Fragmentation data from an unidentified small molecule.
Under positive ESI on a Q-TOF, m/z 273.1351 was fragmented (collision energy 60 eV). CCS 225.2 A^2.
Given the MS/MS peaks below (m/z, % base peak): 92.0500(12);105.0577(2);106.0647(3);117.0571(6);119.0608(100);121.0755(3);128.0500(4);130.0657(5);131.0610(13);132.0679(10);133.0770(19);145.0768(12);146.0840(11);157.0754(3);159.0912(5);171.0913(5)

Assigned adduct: [M+H]+. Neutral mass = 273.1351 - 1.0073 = 272.1278 Da.
Tolerance 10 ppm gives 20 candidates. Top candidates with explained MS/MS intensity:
C6H18ClFN8O +0.8 ppm, 60%
C14H16N4O2 +1.8 ppm, 100%
C11H17FN4O3 -2.4 ppm, 84%
C12H21N2O3P -4.2 ppm, 78%
C9H17ClN8 +5.0 ppm, 78%
Chosen: C14H16N4O2. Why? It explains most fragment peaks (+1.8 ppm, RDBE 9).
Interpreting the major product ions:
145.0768 C9H9N2+, loss of C5H8N2O2
133.0770 C8H9N2+, loss of C6H8N2O2
131.0610 C8H7N2+, loss of C6H10N2O2
119.0608 C7H7N2+, loss of C7H10N2O2
92.0500 C6H6N+, loss of C8H11N3O2
On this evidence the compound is 1-(2-{[(3-methyl-1,2,4-oxadiazol-5-yl)methyl]amino}phenyl)pyrrolidin-2-one (C14H16N4O2), SMILES C1CCN(c2ccccc2NCc2nc(C)no2)C1=O.
